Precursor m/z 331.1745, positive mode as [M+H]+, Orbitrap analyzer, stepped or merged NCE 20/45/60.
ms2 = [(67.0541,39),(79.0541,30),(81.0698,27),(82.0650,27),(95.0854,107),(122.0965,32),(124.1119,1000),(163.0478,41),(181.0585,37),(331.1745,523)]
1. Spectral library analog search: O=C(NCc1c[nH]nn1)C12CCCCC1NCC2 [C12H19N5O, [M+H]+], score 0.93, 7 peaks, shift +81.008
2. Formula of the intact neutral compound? C15H21F3N4O
3. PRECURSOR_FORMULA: C15H22F3N4O+
4. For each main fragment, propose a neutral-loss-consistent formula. 163.0478 C6H6F3N2+; 124.1119 C8H14N+; 95.0854 C7H11+
5. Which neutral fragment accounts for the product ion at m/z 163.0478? C9H16N2O
6. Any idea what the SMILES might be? Cn1nc(CNC(=O)C23CCCCC2NCC3)cc1C(F)(F)F
7. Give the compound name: rac-(3aR,7aS)-N-{[1-methyl-5-(trifluoromethyl)-1H-pyrazol-3-yl]methyl}-octahydro-1H-indole-3a-carboxamide
